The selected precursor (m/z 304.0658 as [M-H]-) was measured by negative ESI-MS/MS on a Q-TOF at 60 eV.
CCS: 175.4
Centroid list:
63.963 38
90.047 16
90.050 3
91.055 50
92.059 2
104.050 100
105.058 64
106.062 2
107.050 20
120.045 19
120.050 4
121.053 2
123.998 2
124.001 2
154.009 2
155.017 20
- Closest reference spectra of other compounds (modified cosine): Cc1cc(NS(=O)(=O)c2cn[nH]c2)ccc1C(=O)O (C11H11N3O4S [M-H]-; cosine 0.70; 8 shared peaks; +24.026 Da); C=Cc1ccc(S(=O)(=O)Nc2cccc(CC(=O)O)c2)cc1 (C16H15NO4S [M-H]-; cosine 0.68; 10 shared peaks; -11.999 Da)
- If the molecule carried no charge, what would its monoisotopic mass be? 305.0722
- Possible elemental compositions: C12H16FNO5S (-0.8 ppm), C9H14F3NO7 (+2.8 ppm), C15H15NO4S (+2.9 ppm), C10H16ClN5O2S (+5.7 ppm), C12H11N5O5 (-9.6 ppm); 52 CHNOPSFCl formulas within 10 ppm
- Chemical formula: C15H15NO4S
- Molecular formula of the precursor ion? C15H14NO4S-
- Which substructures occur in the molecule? carboxylic acid; aniline nitrogen; sulfonamide; benzene ring
- Report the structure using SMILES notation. c1cc(S(=O)(=O)N(C)c2ccc(C(=O)O)cc2)ccc1C
- Best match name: 4-(N-methyl-4-methylbenzenesulfonamido)benzoic acid
